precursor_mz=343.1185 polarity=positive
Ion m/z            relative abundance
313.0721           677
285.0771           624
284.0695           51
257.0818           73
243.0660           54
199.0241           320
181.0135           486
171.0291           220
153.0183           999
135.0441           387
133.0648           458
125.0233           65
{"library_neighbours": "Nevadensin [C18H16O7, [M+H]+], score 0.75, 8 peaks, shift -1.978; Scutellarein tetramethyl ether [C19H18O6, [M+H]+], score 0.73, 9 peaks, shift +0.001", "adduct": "[M+H]+", "formula": "C19H18O6", "fragments": "313.0721 C17H13O6+, 285.0771 C16H13O5+, 284.0695 C16H12O5+, 153.0183 C7H5O4+", "diagnostic_ions": "153.0183 = flavonoid A-ring RDA ion (1,3A+)", "class": "O-methylated flavonoids", "np_class": "Shikimates and Phenylpropanoids / Flavonoids", "name": "6-Demethoxytangeretin", "smiles": "COc1ccc(-c2cc(=O)c3c(OC)cc(OC)c(OC)c3o2)cc1", "instrument": "Orbitrap ID-X", "collision_energy": "NCE 60%"}
